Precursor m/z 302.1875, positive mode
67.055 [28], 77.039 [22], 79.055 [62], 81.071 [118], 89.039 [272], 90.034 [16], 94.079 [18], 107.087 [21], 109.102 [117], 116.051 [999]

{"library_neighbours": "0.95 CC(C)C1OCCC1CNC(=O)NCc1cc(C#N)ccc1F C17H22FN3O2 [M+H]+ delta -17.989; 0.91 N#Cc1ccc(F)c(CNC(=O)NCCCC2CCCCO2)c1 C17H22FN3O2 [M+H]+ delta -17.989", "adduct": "[M+H]+", "neutral_mass": "301.1790", "formula": "C17H23N3O2", "fragments": "116.051 C8H6N+; 109.102 C8H13+; 89.039 C7H5+; 81.071 C6H9+; 79.055 C6H7+", "smiles": "CC1(CNC(=O)NCc2cccc(C#N)c2)CCCCC1O", "instrument": "Bruker timsTOF Pro 2", "collision_energy": "60 eV"}
